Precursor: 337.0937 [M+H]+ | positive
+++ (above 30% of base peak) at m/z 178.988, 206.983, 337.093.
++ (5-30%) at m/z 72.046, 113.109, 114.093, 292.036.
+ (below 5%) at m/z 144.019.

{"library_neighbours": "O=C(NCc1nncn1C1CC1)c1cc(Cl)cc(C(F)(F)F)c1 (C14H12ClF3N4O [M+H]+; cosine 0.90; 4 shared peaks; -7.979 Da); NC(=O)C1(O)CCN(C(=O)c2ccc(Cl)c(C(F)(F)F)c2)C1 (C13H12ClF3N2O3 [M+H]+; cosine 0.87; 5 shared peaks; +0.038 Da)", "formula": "C14H16ClF3N2O2", "precursor_ion": "C14H17ClF3N2O2+", "fragments": "292.036 C12H10ClF3NO2+; 206.983 C8H3ClF3O+; 178.988 C7H3ClF3+; 114.093 C6H12NO+; 113.109 C6H13N2+; 72.046 C3H6NO+", "groups": "amide, benzene ring, trifluoromethyl, aryl chloride", "smiles": "CN(C)C(=O)CCCNC(=O)c1cc(Cl)cc(C(F)(F)F)c1", "instrument": "Bruker timsTOF Pro 2", "collision_energy": "20/40/60 eV combined", "ccs": "178.5"}
